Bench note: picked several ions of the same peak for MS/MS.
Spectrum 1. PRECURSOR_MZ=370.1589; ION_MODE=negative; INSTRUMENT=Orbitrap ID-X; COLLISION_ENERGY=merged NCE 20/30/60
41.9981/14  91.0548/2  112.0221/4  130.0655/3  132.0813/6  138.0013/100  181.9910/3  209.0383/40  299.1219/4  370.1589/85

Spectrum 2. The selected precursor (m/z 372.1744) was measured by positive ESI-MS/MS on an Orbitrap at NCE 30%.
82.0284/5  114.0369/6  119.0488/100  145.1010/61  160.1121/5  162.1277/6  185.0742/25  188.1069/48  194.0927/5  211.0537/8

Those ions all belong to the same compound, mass 371.1662 from 370.1589 as [M-H]-; 371.1671 from 372.1744 as [M+H]+.
Deduce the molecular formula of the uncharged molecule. C20H25N3O2S. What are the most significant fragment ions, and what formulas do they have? from the [M-H]- precursor, 299.1219 C17H19N2OS-, 209.0383 C9H9N2O2S-, 138.0013 C6H4NOS-, 132.0813 C9H10N-, 41.9981 CNO-. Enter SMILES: CCNC(=O)c1cc(NC(=O)N2CCCC2c2cccc(C)c2)c(C)s1.
